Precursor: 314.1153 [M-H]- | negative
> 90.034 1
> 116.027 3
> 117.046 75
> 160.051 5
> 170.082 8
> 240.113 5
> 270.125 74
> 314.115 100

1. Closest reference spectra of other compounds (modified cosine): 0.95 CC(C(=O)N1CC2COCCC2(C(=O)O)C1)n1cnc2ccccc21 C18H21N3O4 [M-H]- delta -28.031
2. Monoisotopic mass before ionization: 315.1219
3. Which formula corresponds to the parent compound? C16H17N3O4
4. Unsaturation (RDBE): 10
5. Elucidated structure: O=C(c1n[nH]c2ccccc12)N1CC2COCCC2(C(=O)O)C1
6. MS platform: Bruker timsTOF Pro 2
7. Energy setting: 20/40/60 eV combined
8. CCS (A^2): 183.4
